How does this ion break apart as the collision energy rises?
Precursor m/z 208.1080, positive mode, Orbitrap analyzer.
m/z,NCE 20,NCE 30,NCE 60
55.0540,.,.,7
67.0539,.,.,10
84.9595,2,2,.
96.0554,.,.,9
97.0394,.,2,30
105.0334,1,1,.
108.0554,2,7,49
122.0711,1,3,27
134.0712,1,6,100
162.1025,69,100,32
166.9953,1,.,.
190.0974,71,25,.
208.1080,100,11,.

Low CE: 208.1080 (C10H14N3O2+) most intense. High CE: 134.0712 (C7H8N3+) most intense.
Selected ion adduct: [M+H]+
Fragment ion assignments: 190.0974 C10H12N3O+; 162.1025 C9H12N3+; 134.0712 C7H8N3+; 122.0711 C6H8N3+; 108.0554 C5H6N3+
Formula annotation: C10H13N3O2
Enter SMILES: O=C(O)C1CCCN(c2ncccn2)C1
Identified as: 1-(pyrimidin-2-yl)piperidine-3-carboxylic acid
